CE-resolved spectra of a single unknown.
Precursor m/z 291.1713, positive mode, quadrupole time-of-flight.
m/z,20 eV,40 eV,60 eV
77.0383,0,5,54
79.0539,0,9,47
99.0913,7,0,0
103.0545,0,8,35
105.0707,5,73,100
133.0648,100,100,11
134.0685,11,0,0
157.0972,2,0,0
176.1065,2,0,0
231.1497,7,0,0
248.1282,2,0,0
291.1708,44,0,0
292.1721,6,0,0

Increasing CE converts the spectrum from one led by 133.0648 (C9H9O+) to one led by 105.0707 (C8H9+).
ADDUCT	[M+H]+
FRAGMENTS	133.0648 C9H9O+; 105.0707 C8H9+; 103.0545 C8H7+; 79.0539 C6H7+; 77.0383 C6H5+
FORMULA	C16H22N2O3
NAME	3-[4-(3,5-dimethylbenzoyl)piperazin-1-yl]propanoic acid
SMILES	Cc1cc(C)cc(C(=O)N2CCN(CCC(=O)O)CC2)c1
